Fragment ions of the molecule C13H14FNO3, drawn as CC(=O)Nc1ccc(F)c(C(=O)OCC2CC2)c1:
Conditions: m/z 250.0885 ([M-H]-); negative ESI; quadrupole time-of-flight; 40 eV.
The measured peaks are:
136.020 100
109.034 91
151.044 34
89.027 16
116.015 11
208.077 5
